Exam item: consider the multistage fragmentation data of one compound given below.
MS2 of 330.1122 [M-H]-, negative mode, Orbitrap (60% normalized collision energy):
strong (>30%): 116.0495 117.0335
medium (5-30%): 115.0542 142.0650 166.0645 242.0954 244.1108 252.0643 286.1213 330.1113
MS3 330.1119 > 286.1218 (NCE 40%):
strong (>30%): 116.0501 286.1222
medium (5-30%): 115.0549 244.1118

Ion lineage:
C21H16NO3- -(CO2)-> C20H16NO-
FORMULA: C21H17NO3
SMILES: O=C1CC(c2ccccc2)Cc2[nH]c(=O)c(-c3ccccc3)c(O)c21
